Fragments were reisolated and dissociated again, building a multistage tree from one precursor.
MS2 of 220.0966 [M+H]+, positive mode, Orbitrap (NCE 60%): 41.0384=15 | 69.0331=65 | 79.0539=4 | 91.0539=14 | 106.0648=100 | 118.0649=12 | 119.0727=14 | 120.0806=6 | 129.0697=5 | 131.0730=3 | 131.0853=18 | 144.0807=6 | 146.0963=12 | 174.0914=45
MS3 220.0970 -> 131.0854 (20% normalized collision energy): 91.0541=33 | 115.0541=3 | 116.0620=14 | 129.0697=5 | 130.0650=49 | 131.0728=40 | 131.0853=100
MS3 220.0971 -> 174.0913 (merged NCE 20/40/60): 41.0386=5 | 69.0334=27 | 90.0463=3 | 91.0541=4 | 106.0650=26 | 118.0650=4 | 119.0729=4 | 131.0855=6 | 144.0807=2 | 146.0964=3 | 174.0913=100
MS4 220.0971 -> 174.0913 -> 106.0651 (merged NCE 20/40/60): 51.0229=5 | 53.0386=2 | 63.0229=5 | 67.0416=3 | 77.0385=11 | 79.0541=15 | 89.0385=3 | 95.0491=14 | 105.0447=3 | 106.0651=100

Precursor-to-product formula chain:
C12H14NO3+ -(C2H3NO3)-> C10H11+
C12H14NO3+ -(CH2O2)-> C11H12NO+ -(C4H4O)-> C7H8N+
Formula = C12H13NO3
Smiles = O=C(O)Cc1ccc(N2CCCC2=O)cc1
